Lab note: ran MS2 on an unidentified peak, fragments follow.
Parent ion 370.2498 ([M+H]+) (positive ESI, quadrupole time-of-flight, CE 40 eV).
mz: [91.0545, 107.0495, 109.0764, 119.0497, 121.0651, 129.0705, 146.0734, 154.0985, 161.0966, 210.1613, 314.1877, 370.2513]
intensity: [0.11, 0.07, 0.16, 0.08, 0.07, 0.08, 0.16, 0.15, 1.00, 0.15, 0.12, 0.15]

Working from [M+H]+: M = 370.2498 - 1.0073 = 369.2425 Da.
Q: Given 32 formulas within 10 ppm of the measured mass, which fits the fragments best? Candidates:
C19H32FN3O3 -0.7 ppm, 91%
C22H31N3O2 +2.4 ppm, 100%
C15H28FN9O +6.6 ppm, 100%
C19H35N3O2S -6.7 ppm, 91%
Equal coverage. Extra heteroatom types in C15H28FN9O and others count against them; C22H31N3O2 stands (+2.4 ppm, RDBE 9).
Annotated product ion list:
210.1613 C11H20N3O+, loss of C11H12O
161.0966 C11H13O+, loss of C11H19N3O
154.0985 C7H12N3O+, loss of C15H20O
146.0734 C8H8N3+, loss of C14H24O2
109.0764 C6H9N2+, loss of C16H23NO2
These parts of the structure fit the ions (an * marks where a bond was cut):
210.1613 *NC(=O)Cc1c(C)nn(CC(C)C)c1C
161.0966 *C(c1ccc(OC)cc1)C1CC1
154.0985 *NC(=O)Cc1c(C)nn(*)c1C
What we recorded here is N-[cyclopropyl(4-methoxyphenyl)methyl]-2-[3,5-dimethyl-1-(2-methylpropyl)-1H-pyrazol-4-yl]acetamide, with formula C22H31N3O2 and SMILES COc1ccc(C(NC(=O)Cc2c(C)nn(CC(C)C)c2C)C2CC2)cc1.
A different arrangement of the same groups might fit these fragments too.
